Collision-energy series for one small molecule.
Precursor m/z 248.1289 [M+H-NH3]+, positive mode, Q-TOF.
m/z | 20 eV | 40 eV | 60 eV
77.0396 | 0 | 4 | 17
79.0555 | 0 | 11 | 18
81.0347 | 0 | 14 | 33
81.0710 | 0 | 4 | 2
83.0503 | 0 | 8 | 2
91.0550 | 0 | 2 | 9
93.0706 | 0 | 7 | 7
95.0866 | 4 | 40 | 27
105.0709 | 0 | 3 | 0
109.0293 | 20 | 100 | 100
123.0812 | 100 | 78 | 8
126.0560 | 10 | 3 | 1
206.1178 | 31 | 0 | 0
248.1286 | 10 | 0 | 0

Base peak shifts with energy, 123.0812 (C8H11O+) first, then 109.0293 (C6H5O2+) at the top of the ramp.
1. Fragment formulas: 206.1178 C12H16NO2+, 126.0560 C6H8NO2+, 123.0812 C8H11O+, 109.0293 C6H5O2+, 95.0866 C7H11+, 81.0347 C5H5O+, 79.0555 C6H7+, 77.0396 C6H5+
2. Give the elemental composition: C14H20N2O3
3. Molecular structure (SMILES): NC(=O)CC1(NC(=O)c2coc(C)c2)CCCCC1
4. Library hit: N-[1-(carbamoylmethyl)cyclohexyl]-5-methylfuran-3-carboxamide
